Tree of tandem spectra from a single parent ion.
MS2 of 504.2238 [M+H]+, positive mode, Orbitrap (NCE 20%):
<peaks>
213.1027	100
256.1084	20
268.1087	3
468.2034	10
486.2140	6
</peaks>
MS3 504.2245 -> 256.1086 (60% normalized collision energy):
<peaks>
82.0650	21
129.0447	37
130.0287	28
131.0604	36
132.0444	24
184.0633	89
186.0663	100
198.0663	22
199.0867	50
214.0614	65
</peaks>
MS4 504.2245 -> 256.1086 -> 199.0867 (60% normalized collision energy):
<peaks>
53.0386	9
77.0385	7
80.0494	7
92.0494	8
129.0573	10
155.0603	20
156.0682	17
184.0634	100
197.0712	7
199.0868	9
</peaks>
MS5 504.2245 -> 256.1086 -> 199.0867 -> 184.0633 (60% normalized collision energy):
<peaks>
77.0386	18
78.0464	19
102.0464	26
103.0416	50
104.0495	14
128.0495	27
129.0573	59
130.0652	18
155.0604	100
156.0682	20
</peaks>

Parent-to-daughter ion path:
C27H30N5O5+ -(C13H16N2O3)-> C14H14N3O2+ -(C2H3NO)-> C12H11N2O+ -(CH3)-> C11H8N2O+
Formula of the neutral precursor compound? C27H29N5O5
Can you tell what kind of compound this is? Benzodiazines
Any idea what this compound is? Scequinadoline I
Structure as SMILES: CC(C)C1(O)NC(=O)C(CC2(O)c3ccccc3N3C(=O)C(C)(C)NC32)n2c1nc1ccccc1c2=O
